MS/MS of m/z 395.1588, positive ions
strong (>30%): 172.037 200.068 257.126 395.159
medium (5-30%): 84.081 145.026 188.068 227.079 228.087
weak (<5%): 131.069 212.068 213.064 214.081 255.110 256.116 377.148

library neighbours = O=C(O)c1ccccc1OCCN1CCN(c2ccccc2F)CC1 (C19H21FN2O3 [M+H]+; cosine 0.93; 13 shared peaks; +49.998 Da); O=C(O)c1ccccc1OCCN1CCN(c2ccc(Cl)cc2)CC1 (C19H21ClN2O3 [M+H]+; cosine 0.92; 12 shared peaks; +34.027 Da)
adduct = [M+H]+
candidate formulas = C15H25ClF2N6S (-0.7 ppm), C20H21F3N2O3 (+2.8 ppm), C9H28Cl2N10OS (-7.6 ppm), C13H26F4N4OS2 (+7.9 ppm), C20H27FN2OS2 (-8.5 ppm); 137 CHNOPSFCl formulas within 10 ppm
formula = C20H21F3N2O3
groups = carboxylic acid, tertiary amine, aniline nitrogen, benzene ring, piperazine, trifluoromethyl
smiles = O=C(O)c1ccccc1OCCN1CCN(c2cccc(C(F)(F)F)c2)CC1
instrument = Bruker timsTOF Pro 2
collision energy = stepped 20/40/60 eV
ccs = 192.6
